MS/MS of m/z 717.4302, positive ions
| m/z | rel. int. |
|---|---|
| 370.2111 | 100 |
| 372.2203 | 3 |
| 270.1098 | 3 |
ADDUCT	[2M+Na]+
NEUTRAL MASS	347.2209
FORMULA	C19H29N3O3
GROUPS	amide; alcohol; tertiary amine; benzene ring; piperazine
SMILES	c1(CC(NC(=O)C(O)C(C)C)C(=O)N2CCN(C)CC2)ccccc1
INSTRUMENT	Bruker timsTOF Pro 2
COLLISION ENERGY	40 eV
CCS	273.6
